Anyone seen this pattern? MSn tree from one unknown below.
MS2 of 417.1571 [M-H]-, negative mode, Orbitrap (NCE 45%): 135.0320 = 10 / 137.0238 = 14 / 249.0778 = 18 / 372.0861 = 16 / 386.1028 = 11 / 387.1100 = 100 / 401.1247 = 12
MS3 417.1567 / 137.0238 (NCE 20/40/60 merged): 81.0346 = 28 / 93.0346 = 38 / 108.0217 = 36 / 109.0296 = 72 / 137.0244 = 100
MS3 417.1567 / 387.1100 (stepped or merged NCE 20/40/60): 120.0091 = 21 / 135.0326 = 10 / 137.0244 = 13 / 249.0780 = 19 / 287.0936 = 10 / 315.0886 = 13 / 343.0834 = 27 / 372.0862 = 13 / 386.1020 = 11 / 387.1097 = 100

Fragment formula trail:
C23H21N4O4-, minus C2H6 gives C21H15N4O4-
Which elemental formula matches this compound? C23H22N4O4. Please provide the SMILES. COc1cc(C(=O)Nc2ccc(-c3cn4ccc(C)nc4n3)cc2)cc(OC)c1OC. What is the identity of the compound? 3,4,5-trimethoxy-N-(4-(7-methylimidazo[1,2-a]pyrimidin-2-yl)phenyl)benzamide.
